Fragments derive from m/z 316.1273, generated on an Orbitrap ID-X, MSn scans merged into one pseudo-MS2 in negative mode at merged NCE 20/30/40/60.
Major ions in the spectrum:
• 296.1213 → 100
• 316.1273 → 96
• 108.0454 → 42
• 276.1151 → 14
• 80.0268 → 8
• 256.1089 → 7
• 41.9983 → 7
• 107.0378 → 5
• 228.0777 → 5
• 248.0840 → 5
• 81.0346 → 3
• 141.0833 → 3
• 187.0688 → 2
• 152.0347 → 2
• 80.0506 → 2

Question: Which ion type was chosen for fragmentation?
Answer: [M-H]-
Question: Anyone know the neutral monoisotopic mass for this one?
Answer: 317.1351
Question: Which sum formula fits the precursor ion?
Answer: C14H17F3N3O2-
Question: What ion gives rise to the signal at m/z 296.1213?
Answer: C14H16F2N3O2-
Question: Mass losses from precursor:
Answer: FH (hydrogen fluoride) to 296.1213
Question: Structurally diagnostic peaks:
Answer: 41.9983 = cyanate
Question: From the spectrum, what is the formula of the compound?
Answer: C14H18F3N3O2
Question: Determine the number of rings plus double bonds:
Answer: 6
Question: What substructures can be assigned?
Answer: amide; tertiary amine; pyridine; piperidine; trifluoromethyl
Question: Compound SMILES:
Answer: Cn1cc(C(=O)NC2CCN(CC(F)(F)F)CC2)ccc1=O
